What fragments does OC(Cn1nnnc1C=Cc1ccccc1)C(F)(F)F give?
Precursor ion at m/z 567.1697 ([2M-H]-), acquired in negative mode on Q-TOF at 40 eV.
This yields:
Major (above 30% of base peak): 171.0679
Moderate (5-30%): 213.0782 143.0617 115.0558 128.0508
CCS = 206.1
